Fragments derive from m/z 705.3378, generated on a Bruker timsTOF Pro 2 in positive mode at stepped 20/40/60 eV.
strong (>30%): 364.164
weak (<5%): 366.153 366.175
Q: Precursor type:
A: [2M+Na]+
Q: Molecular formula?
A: C19H23N3O3
Q: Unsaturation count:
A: 10
